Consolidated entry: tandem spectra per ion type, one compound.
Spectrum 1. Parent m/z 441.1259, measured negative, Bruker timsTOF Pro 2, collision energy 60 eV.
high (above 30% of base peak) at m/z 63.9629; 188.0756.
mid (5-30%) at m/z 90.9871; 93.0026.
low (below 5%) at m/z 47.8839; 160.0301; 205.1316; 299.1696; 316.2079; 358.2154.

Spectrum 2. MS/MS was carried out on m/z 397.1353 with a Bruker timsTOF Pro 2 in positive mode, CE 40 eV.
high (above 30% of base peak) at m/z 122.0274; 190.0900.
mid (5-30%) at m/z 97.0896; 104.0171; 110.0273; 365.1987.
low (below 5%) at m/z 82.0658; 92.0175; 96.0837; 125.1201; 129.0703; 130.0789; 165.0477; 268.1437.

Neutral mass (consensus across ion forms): 396.1277 from 441.1259 as [M+HCOO]-, 396.1280 from 397.1353 as [M+H]+
FORMULA: C19H25ClN2O3S
FRAGMENTS: from the [M+HCOO]- precursor, 188.0756 C8H14NO2S-; 93.0026 C2H5O2S-; 90.9871 C2H3O2S-; 63.9629 O2S-
SMILES: O=C(NC1CC(c2ccccc2Cl)C1)N1CCC2(CCC2)S(=O)(=O)CC1
